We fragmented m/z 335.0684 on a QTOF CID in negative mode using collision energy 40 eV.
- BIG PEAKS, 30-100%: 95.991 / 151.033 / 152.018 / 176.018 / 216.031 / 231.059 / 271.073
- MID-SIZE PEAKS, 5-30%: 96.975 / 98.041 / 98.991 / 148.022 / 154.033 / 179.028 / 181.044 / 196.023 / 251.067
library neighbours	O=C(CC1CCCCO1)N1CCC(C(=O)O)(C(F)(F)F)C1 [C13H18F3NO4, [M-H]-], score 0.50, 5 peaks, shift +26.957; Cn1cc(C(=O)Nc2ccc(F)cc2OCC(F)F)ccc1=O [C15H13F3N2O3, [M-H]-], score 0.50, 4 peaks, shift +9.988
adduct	[M-H]-
formula	C13H15F3N2O3S
fragments	271.073 C12H13F2N2OS-, 231.059 C12H11N2OS-, 152.018 C7H6NOS-, 151.033 C7H7N2S-, 95.991 C4H2NS-
smiles	CCc1nc(CC(=O)N2CCC(C(=O)O)(C(F)(F)F)C2)cs1
